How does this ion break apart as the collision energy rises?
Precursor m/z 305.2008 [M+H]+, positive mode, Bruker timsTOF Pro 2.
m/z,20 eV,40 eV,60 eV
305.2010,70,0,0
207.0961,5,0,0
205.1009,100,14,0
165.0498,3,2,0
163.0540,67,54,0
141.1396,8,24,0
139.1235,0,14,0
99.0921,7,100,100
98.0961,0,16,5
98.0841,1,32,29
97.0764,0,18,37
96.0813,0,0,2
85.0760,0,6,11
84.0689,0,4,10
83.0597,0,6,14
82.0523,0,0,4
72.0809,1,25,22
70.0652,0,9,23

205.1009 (C8H17N2O2S+) is most intense at low collision energy but is overtaken by 99.0921 (C5H11N2+) at high collision energy.
1. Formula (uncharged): C13H28N4O2S
2. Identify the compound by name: 1-[(4-methylpiperazin-1-yl)sulfonyl]-4-(2-methylpropyl)piperazine
3. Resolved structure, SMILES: CC(C)CN1CCN(S(=O)(=O)N2CCN(C)CC2)CC1
